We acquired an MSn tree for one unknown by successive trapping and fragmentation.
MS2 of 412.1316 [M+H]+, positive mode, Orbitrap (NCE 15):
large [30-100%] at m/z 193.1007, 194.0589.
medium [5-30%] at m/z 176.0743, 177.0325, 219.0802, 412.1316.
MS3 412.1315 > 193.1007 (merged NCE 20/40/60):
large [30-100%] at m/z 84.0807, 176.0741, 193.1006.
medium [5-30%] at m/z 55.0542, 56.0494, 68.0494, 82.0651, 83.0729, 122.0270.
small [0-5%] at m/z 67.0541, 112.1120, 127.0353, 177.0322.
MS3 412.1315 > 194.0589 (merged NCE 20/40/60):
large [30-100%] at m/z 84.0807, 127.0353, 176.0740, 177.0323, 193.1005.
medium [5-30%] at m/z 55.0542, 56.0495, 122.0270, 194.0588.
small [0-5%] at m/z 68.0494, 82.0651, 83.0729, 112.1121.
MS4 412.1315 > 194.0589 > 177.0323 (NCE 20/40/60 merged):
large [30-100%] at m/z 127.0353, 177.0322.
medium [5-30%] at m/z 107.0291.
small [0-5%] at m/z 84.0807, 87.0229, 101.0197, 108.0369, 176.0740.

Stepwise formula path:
C16H22F4N3O3S+ -(C9H5F4NO)-> C7H17N2O2S+
C16H22F4N3O3S+ -(C8H14N2O3S)-> C8H8F4N+ -(H3N)-> C8H5F4+
Formula	C16H21F4N3O3S
Smiles	CCS(=O)(=O)N1CCC(NC(=O)NCc2ccc(F)cc2C(F)(F)F)CC1
